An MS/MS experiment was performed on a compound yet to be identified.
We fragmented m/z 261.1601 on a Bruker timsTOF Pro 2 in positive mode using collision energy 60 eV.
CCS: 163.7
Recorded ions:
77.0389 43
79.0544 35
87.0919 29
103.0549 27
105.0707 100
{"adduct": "[M+H]+", "formula": "C15H20N2O2", "smiles": "CC(=O)N1CCN(C(=O)Cc2ccc(C)cc2)CC1"}
